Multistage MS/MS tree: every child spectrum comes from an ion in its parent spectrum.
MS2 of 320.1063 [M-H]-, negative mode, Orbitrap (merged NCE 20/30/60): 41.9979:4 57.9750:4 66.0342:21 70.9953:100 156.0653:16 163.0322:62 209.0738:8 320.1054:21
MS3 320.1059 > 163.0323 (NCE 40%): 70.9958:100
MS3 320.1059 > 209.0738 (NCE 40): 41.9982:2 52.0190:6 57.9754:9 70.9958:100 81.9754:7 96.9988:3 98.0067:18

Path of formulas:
C15H18N3O3S- -(C7H11NO3)-> C8H7N2S-
C15H18N3O3S- -(C5H5NO2)-> C10H13N2OS-
Question: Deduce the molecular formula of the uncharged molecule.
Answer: C15H19N3O3S
Question: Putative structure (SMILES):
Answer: Cc1nc(-n2cccc2)sc1C(=O)NC(CC(C)C)C(=O)O
Question: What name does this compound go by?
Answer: EiM08-09945
